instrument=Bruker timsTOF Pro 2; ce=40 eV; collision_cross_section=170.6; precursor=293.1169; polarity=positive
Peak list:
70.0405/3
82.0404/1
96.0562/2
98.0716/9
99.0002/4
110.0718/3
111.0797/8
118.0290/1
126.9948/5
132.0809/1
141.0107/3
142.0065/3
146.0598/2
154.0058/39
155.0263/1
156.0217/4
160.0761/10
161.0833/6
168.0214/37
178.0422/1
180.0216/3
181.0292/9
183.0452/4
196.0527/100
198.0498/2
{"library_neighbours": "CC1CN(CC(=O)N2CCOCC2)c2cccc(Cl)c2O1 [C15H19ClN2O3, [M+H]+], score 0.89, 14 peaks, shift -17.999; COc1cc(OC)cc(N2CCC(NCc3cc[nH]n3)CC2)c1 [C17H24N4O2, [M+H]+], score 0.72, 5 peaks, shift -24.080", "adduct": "[M+H]+", "neutral_mass": "292.1091", "candidate_formulas": "C6H19Cl2FN8 (+0.8 ppm), C14H17ClN4O (+1.8 ppm), C12H16N6OS (-3.4 ppm), C12H13FN6O2 (+4.2 ppm), C15H20N2S2 (+9.7 ppm); 41 CHNOPSFCl formulas within 10 ppm", "formula": "C14H17ClN4O", "fragments": "196.0527 C10H11ClNO+; 168.0214 C8H7ClNO+; 160.0761 C10H10NO+; 156.0217 C7H7ClNO+; 154.0058 C7H5ClNO+; 126.9948 C6H4ClO+; 99.0002 C5H4Cl+; 98.0716 C4H8N3+", "smiles": "CCn1nncc1CN1CC(C)Oc2c(Cl)cccc21"}
